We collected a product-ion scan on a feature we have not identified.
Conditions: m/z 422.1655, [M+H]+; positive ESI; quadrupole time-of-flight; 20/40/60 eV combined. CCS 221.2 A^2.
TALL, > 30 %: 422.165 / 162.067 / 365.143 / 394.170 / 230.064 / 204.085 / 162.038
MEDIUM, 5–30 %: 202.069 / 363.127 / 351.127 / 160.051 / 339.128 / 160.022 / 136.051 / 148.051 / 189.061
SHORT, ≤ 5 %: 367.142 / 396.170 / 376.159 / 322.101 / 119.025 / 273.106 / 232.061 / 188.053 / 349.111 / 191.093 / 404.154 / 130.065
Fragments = 394.170 C21H24N5OS+; 365.143 C20H21N4OS+; 230.064 C13H12NOS+; 204.085 C12H14NS+; 162.067 C8H8N3O+
Formula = C22H23N5O2S
Smiles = CC(C)c1ccc(-c2nc(C(=O)Nc3ccc(N4CCNC(=O)C4)nc3)cs2)cc1
